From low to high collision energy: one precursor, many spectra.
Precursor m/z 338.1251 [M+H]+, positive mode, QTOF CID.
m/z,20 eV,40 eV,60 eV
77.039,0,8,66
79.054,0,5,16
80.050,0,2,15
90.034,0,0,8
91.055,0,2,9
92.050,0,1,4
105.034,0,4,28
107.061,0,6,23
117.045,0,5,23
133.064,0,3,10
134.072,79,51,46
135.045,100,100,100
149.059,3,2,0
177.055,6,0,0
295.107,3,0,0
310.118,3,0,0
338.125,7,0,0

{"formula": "C17H15N5O3", "smiles": "O=C(CCc1ccc2c(c1)OCO2)Nc1cccc(-n2cnnn2)c1", "name": "3-(1,3-dioxaindan-5-yl)-N-[3-(1H-1,2,3,4-tetrazol-1-yl)phenyl]propanamide"}
